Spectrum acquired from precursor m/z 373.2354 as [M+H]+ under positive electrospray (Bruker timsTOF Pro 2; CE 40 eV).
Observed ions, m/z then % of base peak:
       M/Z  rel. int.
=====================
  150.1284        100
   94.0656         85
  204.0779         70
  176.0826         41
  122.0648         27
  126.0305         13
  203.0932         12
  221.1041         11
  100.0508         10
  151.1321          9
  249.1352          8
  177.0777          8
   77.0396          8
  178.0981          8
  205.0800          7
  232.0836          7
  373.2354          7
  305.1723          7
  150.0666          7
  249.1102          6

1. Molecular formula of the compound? C19H28N6O2
2. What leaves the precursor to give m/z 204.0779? C9H19N3
3. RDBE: 9
4. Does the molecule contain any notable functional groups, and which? amide
5. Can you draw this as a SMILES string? C1(c2nc(CC(=O)NC3CCCC3)no2)CCc2nnn(CC(C)C)c2C1
